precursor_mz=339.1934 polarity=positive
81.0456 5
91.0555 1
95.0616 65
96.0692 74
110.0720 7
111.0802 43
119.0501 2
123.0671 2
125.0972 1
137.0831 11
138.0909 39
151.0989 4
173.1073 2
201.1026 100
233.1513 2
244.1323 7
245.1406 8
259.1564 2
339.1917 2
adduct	[M+H]+
formula	C18H22N6O
fragments	245.1406 C13H17N4O+; 201.1026 C12H13N2O+; 137.0831 C6H9N4+; 96.0692 C5H8N2+; 95.0616 C5H7N2+
smiles	Cc1nnc2n1CCN(Cc1ccc(OCc3nccn3C)cc1)C2
name	1-methyl-2-{[4-({3-methyl-5H,6H,7H,8H-[1,2,4]triazolo[4,3-a]pyrazin-7-yl}methyl)phenoxy]methyl}-1H-imidazole
instrument	Bruker timsTOF Pro 2
collision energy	40 eV
ccs	169.8
